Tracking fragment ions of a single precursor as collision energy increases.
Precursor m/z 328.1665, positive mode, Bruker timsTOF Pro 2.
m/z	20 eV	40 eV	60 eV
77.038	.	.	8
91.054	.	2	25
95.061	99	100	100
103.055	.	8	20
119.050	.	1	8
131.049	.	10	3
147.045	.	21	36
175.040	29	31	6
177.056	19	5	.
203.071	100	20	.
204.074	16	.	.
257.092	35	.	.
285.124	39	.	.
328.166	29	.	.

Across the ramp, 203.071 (C12H11O3+) is the base peak at the low end and 95.061 (C5H7N2+) at the high end.
Which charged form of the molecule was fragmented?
[M+H]+
List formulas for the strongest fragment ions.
203.071 C12H11O3+, 177.056 C10H9O3+, 175.040 C10H7O3+, 147.045 C9H7O2+, 103.055 C8H7+, 95.061 C5H7N2+, 91.054 C7H7+
What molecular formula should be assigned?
C18H21N3O3
Name:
8-ethoxy-N-methyl-N-[(1-methyl-1H-pyrazol-4-yl)methyl]-2H-chromene-3-carboxamide
Give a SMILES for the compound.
CCOc1cccc2c1OCC(C(=O)N(C)Cc1cnn(C)c1)=C2
